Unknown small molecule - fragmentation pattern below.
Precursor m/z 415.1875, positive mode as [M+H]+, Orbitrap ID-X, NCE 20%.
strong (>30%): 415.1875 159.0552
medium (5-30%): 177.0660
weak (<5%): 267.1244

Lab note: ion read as [M+H]+, so M = 415.1875 - 1.0073 = 414.1802 Da.
Formula: C23H22N6O2, -0.5 ppm, RDBE 16 (one of 68 candidates at 5 ppm).
Sub-formulas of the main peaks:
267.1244 C15H15N4O+, loss of C8H8N2O
177.0660 C9H9N2O2+, loss of C14H14N4
159.0552 C9H7N2O+, loss of C14H16N4O
Substructures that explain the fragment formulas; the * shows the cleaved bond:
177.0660 *C(=O)Nc1ccc(NC(*)=O)c(C)c1
159.0552 *C(=O)c1nn(C)c2ccccc12
It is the C23H22N6O2 compound drawn as Cc1cc(NC(=O)c2nn(C)c3ccccc23)ccc1NC(=O)c1cnc2n1CCC2.
